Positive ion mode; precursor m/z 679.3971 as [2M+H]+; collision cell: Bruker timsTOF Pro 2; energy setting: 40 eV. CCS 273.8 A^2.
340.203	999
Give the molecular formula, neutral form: C20H25N3O2. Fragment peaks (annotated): 340.203 C20H26N3O2+.
